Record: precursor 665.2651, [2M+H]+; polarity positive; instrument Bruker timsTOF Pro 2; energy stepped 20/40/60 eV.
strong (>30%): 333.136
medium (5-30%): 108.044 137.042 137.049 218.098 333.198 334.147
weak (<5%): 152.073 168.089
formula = C16H17FN4O3
smiles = Cc1ccc(C(=O)NC2CC(C(=O)O)CC2n2ccnn2)cc1F
